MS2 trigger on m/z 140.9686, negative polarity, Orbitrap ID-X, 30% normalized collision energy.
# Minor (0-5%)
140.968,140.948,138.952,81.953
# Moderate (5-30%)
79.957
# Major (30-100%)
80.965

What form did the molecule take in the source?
[M-H]-
Exact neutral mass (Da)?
141.9758
Elemental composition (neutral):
C2H6O3S2
Ion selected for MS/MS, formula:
C2H5O3S2-
Determine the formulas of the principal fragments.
80.965 HO3S-; 79.957 O3S-
Compound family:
Organic acids and derivatives > Organic sulfonic acids and derivatives > Organosulfonic acids and derivatives
Resolved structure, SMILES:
O=S(=O)(O)CCS
Known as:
2-Mercaptoethanesulfonic acid
